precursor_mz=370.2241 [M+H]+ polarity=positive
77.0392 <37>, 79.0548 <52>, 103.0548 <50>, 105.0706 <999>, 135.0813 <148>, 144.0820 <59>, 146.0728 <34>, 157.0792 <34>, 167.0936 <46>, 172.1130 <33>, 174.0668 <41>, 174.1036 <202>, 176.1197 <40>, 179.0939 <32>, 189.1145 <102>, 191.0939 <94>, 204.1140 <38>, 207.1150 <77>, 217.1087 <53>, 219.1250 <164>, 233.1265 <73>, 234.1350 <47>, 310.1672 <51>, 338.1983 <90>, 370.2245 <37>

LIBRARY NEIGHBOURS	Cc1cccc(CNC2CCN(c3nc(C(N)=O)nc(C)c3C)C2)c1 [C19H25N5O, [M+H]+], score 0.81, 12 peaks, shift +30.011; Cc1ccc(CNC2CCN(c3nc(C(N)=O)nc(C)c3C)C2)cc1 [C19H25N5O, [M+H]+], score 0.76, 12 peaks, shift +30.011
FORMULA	C20H27N5O2
NEUTRAL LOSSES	CH4O (methanol) to 338.1983
NAME	4-[(3R)-3-({[3-(methoxymethyl)phenyl]methyl}amino)pyrrolidin-1-yl]-5,6-dimethylpyrimidine-2-carboxamide
SMILES	COCc1cccc(CNC2CCN(c3nc(C(N)=O)nc(C)c3C)C2)c1
INSTRUMENT	Bruker timsTOF Pro 2
COLLISION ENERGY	40 eV
CCS	190.9
